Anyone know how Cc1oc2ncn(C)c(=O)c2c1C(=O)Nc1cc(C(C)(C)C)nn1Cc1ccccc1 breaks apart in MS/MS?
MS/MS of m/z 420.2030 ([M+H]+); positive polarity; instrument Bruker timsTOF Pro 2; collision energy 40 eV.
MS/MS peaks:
mz[91.0544]=66
mz[150.0187]=3
mz[177.0666]=7
mz[191.0459]=100
mz[226.1342]=5
mz[230.1658]=5
mz[255.1127]=3
mz[312.1451]=5
mz[346.1297]=10
mz[362.1487]=2
mz[364.1415]=2
mz[402.1925]=25
mz[420.2026]=8
